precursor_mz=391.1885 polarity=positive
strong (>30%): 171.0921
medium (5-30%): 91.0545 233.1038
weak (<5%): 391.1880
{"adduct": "[M+H]+", "formula": "C21H22N6O2", "fragments": "233.1038 C11H13N4O2+, 171.0921 C11H11N2+, 91.0545 C7H7+", "smiles": "O=C1CN(c2ccnc(C(=O)NCc3ccc(Cn4ccnc4)cc3)c2)CCN1", "instrument": "Bruker timsTOF Pro 2", "collision_energy": "20 eV", "ccs": "203.9"}
